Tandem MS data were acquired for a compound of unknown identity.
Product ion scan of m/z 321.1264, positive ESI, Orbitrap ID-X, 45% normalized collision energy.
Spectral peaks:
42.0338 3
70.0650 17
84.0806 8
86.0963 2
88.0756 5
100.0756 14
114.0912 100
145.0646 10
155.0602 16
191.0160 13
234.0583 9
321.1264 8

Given [M+H]+, one obtains M = 321.1264 - 1.0073 = 320.1191 Da.
Of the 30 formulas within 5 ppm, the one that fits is C16H20N2O3S (-1.1 ppm, RDBE 8).
The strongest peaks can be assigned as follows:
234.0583 C12H12NO2S+, loss of morpholine (C4H9NO)
191.0160 C10H7O2S+, loss of C6H14N2O
114.0912 C6H12NO+, loss of C10H9NO2S
100.0756 C5H10NO+, loss of C11H11NO2S; methylene-morpholinium
88.0756 C4H10NO+, loss of C12H11NO2S
84.0806 C5H10N+, loss of C11H11NO3S
70.0650 C4H8N+, loss of C12H13NO3S
Substructures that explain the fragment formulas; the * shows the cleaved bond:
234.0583 *CCNS(=O)(=O)c1ccc2ccccc2c1
191.0160 *S(=O)(=O)c1ccc2ccccc2c1
114.0912 *CCN1CCOCC1
100.0756 *CN1CCOCC1
The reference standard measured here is N-[2-(morpholin-4-yl)ethyl]naphthalene-2-sulfonamide, C16H20N2O3S, O=S(=O)(NCCN1CCOCC1)c1ccc2ccccc2c1.
